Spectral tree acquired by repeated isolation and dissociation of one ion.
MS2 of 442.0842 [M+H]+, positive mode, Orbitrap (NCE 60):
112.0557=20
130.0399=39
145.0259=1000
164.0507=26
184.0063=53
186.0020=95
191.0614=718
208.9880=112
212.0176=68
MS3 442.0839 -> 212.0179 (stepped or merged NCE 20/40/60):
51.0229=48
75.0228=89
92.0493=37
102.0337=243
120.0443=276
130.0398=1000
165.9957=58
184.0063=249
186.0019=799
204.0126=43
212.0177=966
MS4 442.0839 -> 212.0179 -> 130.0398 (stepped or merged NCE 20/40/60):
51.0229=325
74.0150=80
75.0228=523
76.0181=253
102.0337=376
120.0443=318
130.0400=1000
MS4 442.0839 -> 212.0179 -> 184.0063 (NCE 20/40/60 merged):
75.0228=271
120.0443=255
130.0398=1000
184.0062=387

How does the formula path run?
C19H16F4N3O3S+ -(C10H9F3N2O)-> C9H7FNO2S+
FORMULA	C19H15F4N3O3S
SMILES	O=S(=O)(NCCOc1ccc(-c2ccc(F)cc2)nn1)c1ccccc1C(F)(F)F
